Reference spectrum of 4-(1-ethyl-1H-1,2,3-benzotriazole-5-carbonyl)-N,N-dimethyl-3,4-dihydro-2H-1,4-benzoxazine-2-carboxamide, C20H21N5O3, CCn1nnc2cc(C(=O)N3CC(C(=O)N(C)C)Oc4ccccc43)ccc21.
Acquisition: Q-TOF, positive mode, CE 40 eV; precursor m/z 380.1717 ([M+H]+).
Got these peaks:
90.0349 7 C6H4N+; 91.0553 4 C7H7+; 117.0582 5 C8H7N+; 118.0294 100 C7H4NO+; 174.0668 58 C9H8N3O+
CCS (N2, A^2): 189.5
